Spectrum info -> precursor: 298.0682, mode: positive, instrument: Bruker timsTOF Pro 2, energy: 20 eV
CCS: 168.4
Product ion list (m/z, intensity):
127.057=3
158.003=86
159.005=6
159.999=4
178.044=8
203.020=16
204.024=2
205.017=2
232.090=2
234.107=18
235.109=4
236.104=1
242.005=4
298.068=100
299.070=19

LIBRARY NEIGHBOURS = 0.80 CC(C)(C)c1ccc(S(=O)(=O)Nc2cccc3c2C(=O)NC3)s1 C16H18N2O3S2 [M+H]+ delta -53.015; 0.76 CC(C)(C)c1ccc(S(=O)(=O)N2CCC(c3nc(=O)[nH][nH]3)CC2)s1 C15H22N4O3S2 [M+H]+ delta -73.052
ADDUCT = [M+H]+
FORMULA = C12H15N3O2S2
FRAGMENTS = 242.005 C8H8N3O2S2+; 203.020 C8H11O2S2+; 158.003 C4H4N3O2S+
SMILES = CC(C)(C)c1ccc(S(=O)(=O)Nc2ncccn2)s1
